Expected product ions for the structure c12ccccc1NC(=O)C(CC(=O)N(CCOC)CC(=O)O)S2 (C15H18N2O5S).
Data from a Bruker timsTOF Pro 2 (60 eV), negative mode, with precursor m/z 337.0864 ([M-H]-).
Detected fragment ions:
123.0126 / 5
124.0226 / 100 C6H6NS-
134.0062 / 17 C7H4NS-
160.0257 / 10
CCS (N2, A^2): 180.5
